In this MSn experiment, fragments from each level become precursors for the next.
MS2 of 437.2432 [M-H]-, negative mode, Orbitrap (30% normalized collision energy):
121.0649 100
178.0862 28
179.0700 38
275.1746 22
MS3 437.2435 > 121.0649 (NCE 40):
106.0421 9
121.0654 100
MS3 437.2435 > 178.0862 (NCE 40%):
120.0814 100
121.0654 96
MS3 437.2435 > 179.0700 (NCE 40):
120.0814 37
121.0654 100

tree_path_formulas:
C26H33N2O4- -(C16H21NO2)-> C10H12NO2-
1. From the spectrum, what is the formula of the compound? C26H34N2O4
2. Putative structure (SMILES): Cc1ccc(C)c(OCC(=O)NC2CCCCC2NC(=O)COc2cc(C)ccc2C)c1
